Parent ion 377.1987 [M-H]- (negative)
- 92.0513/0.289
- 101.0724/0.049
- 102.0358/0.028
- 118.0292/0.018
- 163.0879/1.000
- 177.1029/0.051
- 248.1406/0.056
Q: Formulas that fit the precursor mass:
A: C22H26N4O2 (+1.1 ppm), C16H32Cl2N6 (-1.5 ppm), C17H26F4N4O (+4.5 ppm), C10H23F5N10 (+8.6 ppm); 52 CHNOPSFCl formulas within 10 ppm
Q: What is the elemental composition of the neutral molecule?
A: C22H26N4O2
Q: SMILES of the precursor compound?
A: CCNC(=O)c1cccc(NC(=O)CN(CC)Cc2ccc3[nH]ccc3c2)c1
Q: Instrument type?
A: Bruker timsTOF Pro 2
Q: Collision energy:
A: 60 eV
Q: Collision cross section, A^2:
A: 187.6
